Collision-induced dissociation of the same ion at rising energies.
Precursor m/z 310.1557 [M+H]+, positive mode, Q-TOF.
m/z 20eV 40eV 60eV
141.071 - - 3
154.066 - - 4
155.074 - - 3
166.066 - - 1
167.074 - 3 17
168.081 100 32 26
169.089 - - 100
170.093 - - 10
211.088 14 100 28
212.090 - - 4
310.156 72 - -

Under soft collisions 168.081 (C12H10N+) leads; under hard collisions 169.089 (C12H11N+) leads.
- Can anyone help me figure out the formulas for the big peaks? 211.088 C13H11N2O+, 169.089 C12H11N+, 168.081 C12H10N+, 167.074 C12H9N+
- Formula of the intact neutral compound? C18H19N3O2
- Structure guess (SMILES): O=C1NCCCC1C(=O)NCc1ccc(-c2cccnc2)cc1
- Compound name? 2-oxo-N-{[4-(pyridin-3-yl)phenyl]methyl}piperidine-3-carboxamide
